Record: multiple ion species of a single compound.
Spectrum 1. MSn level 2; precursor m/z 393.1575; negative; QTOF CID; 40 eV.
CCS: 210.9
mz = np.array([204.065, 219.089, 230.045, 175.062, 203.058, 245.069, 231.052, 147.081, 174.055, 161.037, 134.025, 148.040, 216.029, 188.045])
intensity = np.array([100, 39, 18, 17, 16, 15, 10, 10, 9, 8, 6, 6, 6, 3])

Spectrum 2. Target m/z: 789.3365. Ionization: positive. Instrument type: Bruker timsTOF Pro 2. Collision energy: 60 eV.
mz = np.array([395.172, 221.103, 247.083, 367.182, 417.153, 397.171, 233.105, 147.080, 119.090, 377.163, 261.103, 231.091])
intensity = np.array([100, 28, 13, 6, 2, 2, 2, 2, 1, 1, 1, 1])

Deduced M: 394.1648 from 393.1575 as [M-H]-; 394.1646 from 789.3365 as [2M+H]+.
1. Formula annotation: C21H22N4O4
2. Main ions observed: from the [M-H]- precursor, 245.069 C11H9N4O3-; 231.052 C10H7N4O3-; 219.089 C10H11N4O2-; 203.058 C9H7N4O2-; 175.062 C8H7N4O-
3. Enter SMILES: COc1ccc(-c2nnc(NC(=O)C3Cc4cc(C)c(C)cc4O3)[nH]2)c(OC)c1
